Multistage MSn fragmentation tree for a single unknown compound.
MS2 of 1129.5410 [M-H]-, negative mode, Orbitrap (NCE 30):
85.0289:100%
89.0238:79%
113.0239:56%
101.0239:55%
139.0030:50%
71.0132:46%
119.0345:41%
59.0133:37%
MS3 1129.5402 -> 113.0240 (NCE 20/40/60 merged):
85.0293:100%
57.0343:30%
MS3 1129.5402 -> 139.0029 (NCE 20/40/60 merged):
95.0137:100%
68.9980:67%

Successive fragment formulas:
C55H85O24- -(C50H80O21)-> C5H5O3-
formula: C55H86O24
class: Lipids and lipid-like molecules > Prenol lipids > Terpene glycosides
smiles: C12=CCC3C4(C)CCC(OC5OC(C(=O)O)C(OC6OC(CO)C(O)C(O)C6O)C(O)C5OC5OC(CO)C(O)C(O)C5O)C(C)(CO)C4CCC3(C)C1(C)CC(O)C1(CO)C2CC(C)(C)C(OC(=O)C(C)=CC)C1OC(C)=O
name: beta-Escin
